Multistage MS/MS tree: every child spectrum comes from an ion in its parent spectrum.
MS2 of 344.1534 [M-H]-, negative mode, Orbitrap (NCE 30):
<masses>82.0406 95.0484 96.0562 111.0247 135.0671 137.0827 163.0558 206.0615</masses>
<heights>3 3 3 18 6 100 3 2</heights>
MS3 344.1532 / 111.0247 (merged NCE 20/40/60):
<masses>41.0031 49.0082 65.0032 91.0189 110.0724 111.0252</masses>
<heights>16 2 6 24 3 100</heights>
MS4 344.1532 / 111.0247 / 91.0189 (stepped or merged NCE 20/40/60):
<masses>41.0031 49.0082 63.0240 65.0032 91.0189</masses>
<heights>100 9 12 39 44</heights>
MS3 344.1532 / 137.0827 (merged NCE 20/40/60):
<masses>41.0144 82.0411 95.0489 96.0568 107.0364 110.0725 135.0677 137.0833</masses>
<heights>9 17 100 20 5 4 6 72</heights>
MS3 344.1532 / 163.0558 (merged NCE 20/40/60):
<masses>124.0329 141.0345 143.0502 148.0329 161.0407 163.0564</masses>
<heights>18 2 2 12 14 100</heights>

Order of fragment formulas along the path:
C17H19FN5O2-, minus C11H15N5O gives C6H4FO-, minus FH gives C6H3O-
C17H19FN5O2-, minus C11H10FNO2 gives C6H9N4-
What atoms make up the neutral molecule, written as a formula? C17H20FN5O2
In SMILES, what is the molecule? Cc1nc2n(n1)CCN(C(=O)NC1CCCOc3cc(F)ccc31)C2
